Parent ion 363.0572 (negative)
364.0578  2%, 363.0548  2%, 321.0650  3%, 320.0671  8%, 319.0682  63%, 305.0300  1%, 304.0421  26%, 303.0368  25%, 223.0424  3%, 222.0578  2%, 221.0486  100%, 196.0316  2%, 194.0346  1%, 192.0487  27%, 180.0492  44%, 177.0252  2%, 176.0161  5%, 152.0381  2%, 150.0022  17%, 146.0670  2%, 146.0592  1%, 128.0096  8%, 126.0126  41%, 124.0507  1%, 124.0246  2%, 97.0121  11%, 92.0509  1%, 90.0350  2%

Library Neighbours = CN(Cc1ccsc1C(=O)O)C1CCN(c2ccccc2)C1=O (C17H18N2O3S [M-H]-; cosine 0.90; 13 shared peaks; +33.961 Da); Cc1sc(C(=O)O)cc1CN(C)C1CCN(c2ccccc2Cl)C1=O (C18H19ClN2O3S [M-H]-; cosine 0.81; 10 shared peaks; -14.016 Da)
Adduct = [M-H]-
Formula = C17H17ClN2O3S
Fragments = 319.0682 C16H16ClN2OS-; 221.0486 C11H10ClN2O-; 192.0487 C10H10NOS-; 180.0492 C9H10NOS-; 126.0126 C6H5ClN-
Neutral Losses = CO2 (carbon dioxide) to 319.0682
Name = 4-({[1-(2-chlorophenyl)-2-oxopyrrolidin-3-yl](methyl)amino}methyl)thiophene-2-carboxylic acid
Smiles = CN(Cc1csc(C(=O)O)c1)C1CCN(c2ccccc2Cl)C1=O
Instrument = Bruker timsTOF Pro 2
Collision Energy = stepped 20/40/60 eV
Ccs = 181.6
